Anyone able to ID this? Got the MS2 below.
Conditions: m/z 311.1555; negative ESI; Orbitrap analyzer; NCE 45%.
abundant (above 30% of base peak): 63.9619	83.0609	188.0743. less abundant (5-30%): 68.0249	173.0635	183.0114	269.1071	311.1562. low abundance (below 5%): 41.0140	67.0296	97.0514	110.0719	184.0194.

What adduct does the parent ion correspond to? [M-H]-
Q: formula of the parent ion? C14H23N4O2S-
Which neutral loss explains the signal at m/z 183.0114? C8H18N
Formula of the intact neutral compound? C14H24N4O2S
Assigned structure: CC(C)n1ncnc1CNS(=O)(=O)CC12CCC(CC1)C2
